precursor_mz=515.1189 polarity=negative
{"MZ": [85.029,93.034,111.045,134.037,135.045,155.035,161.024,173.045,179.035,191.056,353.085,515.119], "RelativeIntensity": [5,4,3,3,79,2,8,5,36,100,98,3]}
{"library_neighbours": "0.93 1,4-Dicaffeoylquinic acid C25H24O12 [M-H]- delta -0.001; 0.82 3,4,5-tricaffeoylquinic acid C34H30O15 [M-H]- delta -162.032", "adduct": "[M-H]-", "formula": "C25H24O12", "class": "Alcohols and polyols", "np_class": "Shikimates and Phenylpropanoids; Phenylpropanoids (C6-C3); Cinnamic acids and derivatives", "smiles": "O=C(C=Cc1ccc(O)c(O)c1)OC1CC(O)(C(=O)O)CC(OC(=O)C=Cc2ccc(O)c(O)c2)C1O", "name": "Dicaffeoylquinic acid", "reported_from": "Ipomoea batatas, Solidago canadensis, Pyrus communis and others", "instrument": "Orbitrap ID-X", "collision_energy": "NCE 15/20/60 merged"}
